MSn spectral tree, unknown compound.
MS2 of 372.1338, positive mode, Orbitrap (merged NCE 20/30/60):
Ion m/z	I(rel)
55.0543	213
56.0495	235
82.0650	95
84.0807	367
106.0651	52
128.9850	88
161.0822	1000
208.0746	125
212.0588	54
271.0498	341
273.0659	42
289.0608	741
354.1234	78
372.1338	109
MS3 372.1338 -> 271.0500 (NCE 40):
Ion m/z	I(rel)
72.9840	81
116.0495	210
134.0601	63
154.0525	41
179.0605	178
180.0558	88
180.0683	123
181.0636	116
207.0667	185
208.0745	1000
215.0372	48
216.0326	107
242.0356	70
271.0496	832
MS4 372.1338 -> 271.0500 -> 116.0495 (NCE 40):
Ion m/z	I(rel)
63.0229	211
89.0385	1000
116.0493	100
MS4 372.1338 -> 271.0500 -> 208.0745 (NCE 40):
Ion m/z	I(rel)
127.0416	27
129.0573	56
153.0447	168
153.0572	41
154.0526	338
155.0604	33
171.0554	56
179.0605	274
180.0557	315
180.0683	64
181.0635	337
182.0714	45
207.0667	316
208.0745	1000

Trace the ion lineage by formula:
C17H19ClN7O+ -(C5H11NO)-> C12H8ClN6+
Adduct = [M+H]+
Formula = C17H18ClN7O
Class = Carboxylic acids and derivatives / Carboxylic acid derivatives
Smiles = O=C(Nc1cn[nH]c1-c1ccccn1)c1nn(C2CCNCC2)cc1Cl
